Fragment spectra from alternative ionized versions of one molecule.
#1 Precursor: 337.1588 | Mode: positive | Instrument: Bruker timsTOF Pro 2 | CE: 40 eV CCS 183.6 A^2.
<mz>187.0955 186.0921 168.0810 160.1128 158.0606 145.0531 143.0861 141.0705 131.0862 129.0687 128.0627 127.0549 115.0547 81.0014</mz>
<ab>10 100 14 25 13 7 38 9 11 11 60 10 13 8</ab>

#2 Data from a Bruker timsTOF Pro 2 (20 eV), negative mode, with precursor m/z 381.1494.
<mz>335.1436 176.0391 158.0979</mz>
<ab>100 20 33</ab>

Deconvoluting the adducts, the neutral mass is 336.1515 from 337.1588 as [M+H]+, 336.1512 from 381.1494 as [M+HCOO]-.
formula	C17H24N2O3S
fragments	from the [M+H]+ precursor, 186.0921 C12H12NO+, 168.0810 C12H10N+, 160.1128 C11H14N+, 143.0861 C11H11+, 128.0627 C10H8+
smiles	CC(CCS(C)(=O)=O)NC(=O)N1CCC=C(c2ccccc2)C1
